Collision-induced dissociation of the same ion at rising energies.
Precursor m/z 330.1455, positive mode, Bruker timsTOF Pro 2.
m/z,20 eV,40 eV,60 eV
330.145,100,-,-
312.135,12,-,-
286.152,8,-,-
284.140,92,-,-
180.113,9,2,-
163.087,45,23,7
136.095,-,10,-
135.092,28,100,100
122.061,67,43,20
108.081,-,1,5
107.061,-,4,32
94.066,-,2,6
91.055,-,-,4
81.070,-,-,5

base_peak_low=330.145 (C17H20N3O4+); base_peak_high=135.092 (C8H11N2+)
Question: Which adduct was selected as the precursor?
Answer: [M+H]+
Question: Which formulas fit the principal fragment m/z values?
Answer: 312.135 C17H18N3O3+; 284.140 C16H18N3O2+; 163.087 C9H11N2O+; 135.092 C8H11N2+; 122.061 C7H8NO+; 107.061 C6H7N2+
Question: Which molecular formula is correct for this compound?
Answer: C17H19N3O4
Question: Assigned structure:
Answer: O=C(O)C1c2ccoc2CCN1C(=O)Cc1n[nH]c2c1CCCC2
